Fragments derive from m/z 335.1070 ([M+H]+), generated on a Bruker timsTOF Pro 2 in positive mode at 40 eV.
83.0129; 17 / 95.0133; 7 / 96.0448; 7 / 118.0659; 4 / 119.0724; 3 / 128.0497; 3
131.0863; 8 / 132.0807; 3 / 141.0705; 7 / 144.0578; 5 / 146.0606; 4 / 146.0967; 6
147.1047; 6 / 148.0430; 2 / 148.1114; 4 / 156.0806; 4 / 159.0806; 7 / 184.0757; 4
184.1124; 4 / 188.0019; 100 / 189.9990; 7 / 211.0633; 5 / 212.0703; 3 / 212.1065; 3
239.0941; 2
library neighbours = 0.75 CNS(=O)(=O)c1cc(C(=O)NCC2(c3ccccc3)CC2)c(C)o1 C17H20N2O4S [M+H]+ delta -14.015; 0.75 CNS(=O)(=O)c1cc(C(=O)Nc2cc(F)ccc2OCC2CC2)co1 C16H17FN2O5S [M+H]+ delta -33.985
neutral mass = 334.0987
formula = C16H18N2O4S
smiles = CCc1cccc2c1N(C(=O)c1coc(S(=O)(=O)NC)c1)CC2
